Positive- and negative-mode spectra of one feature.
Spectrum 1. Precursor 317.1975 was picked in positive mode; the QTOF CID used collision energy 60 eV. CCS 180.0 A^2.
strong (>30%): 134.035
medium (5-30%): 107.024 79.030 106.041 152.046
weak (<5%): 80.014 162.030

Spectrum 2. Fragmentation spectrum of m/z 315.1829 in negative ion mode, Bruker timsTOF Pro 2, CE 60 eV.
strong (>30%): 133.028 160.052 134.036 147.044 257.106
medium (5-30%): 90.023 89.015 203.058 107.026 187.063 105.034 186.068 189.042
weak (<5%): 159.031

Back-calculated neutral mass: 316.1902 from 317.1975 as [M+H]+; 316.1902 from 315.1829 as [M-H]-.
formula: C17H24N4O2
fragments: from the [M+H]+ precursor, 134.035 C6H4N3O+; 106.041 C5H4N3+
smiles: CC(C)CC1CCCCCN1C(=O)c1ccc2[nH]c(=O)[nH]c2n1
